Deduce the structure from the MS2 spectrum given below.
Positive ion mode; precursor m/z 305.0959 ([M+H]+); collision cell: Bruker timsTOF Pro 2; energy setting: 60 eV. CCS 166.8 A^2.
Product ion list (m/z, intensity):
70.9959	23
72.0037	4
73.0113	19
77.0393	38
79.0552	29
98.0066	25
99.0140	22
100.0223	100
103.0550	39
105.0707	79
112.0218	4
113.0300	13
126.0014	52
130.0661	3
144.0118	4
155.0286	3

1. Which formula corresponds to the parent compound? C15H16N2O3S
2. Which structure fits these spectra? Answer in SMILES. Cc1ncsc1C(=O)N(CCc1ccccc1)CC(=O)O
